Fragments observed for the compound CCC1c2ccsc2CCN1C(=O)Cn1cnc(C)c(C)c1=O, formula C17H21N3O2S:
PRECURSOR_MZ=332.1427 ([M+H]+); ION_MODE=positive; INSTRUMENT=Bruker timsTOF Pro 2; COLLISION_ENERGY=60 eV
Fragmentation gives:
97.0111   42%
98.0606   62%
105.0703   23%
107.0606   15%
109.0764   100%
110.0604   29%
111.0267   36%
111.0681   19%
115.0549   20%
117.0703   27%
123.0256   41%
134.0188   43%
136.0255   42%
137.0376   48%
137.0717   42%
149.0427   36%
150.0393   20%
151.0527   53%
165.0659   23%
166.0689   29%
Collision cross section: 183.4
